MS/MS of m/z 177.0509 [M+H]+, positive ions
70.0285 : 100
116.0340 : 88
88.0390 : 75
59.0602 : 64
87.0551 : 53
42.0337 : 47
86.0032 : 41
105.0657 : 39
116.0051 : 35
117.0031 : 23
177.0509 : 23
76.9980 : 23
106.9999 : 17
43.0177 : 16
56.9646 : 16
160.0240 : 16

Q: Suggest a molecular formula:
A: C5H8N2O5
Q: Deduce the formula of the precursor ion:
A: C5H9N2O5+
Q: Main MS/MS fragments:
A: 116.0340 C4H6NO3+; 88.0390 C3H6NO2+; 70.0285 C3H4NO+
Q: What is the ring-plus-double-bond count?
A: 3
Q: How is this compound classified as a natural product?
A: Amino acids and Peptides / Small peptides
Q: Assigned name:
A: Dencichin
Q: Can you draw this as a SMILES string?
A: NC(CNC(=O)C(=O)O)C(=O)O
Q: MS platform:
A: Orbitrap ID-X, MSn scans merged into one pseudo-MS2
Q: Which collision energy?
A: merged NCE 15/20/40/60
